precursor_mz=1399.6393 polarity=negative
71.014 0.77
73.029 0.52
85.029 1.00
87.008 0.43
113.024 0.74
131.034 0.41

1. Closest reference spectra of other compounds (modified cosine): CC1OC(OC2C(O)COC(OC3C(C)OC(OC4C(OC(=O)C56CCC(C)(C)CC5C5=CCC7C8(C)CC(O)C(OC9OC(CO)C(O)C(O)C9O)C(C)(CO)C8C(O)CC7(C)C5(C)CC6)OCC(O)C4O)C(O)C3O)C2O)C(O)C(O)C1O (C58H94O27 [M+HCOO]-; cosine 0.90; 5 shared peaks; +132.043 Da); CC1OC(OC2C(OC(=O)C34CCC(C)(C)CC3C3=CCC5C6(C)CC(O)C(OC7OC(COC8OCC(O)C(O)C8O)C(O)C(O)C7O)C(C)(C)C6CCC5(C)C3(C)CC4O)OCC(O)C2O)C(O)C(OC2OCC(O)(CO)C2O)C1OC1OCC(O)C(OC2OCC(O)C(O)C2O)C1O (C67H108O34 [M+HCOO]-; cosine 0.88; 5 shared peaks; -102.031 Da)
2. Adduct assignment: [M+HCOO]-
3. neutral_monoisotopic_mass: 1354.6405
4. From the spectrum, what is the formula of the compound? C63H102O31
5. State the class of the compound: Terpene glycosides
6. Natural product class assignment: Terpenoids / Triterpenoids / Oleanane triterpenoids
7. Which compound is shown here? Mi-saponin B
8. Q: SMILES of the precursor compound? CC1OC(OC2C(O)COC(OC3C(C)OC(OC4C(OC(=O)C56CCC(C)(C)CC5C5=CCC7C8(C)CC(O)C(OC9OC(CO)C(O)C(O)C9O)C(C)(CO)C8C(O)CC7(C)C5(C)CC6)OCC(O)C4O)C(O)C3OC3OCC(O)(CO)C3O)C2O)C(O)C(O)C1O
9. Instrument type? Orbitrap ID-X
10. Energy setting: merged NCE 15/20/60
